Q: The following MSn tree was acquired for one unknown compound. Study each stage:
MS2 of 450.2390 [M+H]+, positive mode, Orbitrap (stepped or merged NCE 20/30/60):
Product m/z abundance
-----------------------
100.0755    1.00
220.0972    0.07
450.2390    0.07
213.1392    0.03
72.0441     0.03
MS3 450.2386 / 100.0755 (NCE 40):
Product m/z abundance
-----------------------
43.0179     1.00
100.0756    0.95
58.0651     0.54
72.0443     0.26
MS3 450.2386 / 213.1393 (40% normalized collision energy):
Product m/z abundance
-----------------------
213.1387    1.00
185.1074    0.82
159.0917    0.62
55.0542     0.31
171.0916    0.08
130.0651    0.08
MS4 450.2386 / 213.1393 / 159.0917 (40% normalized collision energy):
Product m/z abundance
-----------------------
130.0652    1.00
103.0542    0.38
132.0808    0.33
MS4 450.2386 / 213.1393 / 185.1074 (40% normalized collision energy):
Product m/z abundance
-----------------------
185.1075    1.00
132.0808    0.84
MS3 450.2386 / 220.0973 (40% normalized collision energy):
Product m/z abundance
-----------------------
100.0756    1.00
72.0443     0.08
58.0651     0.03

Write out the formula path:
C26H32N3O4+, minus C21H22N2O3 gives C5H10NO+
C26H32N3O4+, minus C12H15NO4 gives C14H17N2+, minus C4H6 gives C10H11N2+
C26H32N3O4+, minus C12H15NO4 gives C14H17N2+, minus C2H4 gives C12H13N2+
C26H32N3O4+, minus C14H18N2O gives C12H14NO3+
formula: C26H31N3O4
smiles: c1cc(OCCCNC(C)=O)ccc1C(=O)N1CCC(N2C(=O)CCc3ccccc32)CC1
